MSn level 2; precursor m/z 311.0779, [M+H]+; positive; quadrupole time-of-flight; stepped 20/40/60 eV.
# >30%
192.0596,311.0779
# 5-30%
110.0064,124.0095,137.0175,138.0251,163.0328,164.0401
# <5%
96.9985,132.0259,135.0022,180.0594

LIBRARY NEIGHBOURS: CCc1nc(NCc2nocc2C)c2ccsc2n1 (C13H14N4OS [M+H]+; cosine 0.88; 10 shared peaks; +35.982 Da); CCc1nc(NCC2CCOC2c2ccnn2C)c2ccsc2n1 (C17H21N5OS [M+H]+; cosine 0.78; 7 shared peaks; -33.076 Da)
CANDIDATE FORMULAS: C13H12F2N4OS (+2.0 ppm), C8H18F3N2O3PS (-7.0 ppm), C17H14ClF3 (-9.6 ppm), C9H14F4O7 (+9.9 ppm); 63 CHNOPSFCl formulas within 10 ppm
FORMULA: C13H12F2N4OS
SMILES: CCc1nc(NCc2cc(C(F)F)on2)c2ccsc2n1
